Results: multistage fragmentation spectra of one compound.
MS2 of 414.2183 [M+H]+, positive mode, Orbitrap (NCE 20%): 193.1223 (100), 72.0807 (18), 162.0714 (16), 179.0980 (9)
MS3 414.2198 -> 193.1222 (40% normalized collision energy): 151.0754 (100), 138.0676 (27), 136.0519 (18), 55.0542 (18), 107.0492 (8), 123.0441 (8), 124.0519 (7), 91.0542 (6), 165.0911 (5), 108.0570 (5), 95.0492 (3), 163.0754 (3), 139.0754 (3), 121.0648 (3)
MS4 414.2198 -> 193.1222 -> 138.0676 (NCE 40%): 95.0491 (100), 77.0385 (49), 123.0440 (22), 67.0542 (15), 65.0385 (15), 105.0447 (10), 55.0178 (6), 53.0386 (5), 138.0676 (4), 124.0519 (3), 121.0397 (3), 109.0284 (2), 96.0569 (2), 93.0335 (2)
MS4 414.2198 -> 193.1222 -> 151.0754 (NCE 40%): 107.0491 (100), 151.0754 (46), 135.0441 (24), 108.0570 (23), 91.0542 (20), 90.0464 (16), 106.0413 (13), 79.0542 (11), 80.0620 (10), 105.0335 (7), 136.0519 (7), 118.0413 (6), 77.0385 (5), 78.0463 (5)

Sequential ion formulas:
C23H29FN3O3+ -(C11H12FN3O)-> C12H17O2+ -(C4H7)-> C8H10O2+
C23H29FN3O3+ -(C11H12FN3O)-> C12H17O2+ -(C3H6)-> C9H11O2+
formula	C23H28FN3O3
smiles	COc1ccc(C(NC(=O)NCCc2c[nH]c3ccc(F)cc23)C(C)C)cc1OC
